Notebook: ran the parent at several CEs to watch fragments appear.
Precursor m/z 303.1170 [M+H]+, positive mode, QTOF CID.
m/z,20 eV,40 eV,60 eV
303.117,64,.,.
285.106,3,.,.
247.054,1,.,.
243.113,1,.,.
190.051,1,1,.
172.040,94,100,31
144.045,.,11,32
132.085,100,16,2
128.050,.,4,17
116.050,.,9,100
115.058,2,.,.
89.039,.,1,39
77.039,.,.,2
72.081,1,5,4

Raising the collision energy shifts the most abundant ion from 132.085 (C6H14NS+) to 116.050 (C8H6N+).
Q: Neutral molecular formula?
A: C16H18N2O2S
Q: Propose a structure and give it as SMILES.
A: CC1(C)CN(C(=O)c2c[nH]c3ccccc3c2=O)CCS1
Q: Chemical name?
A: 3-(2,2-dimethylthiomorpholine-4-carbonyl)-1,4-dihydroquinolin-4-one
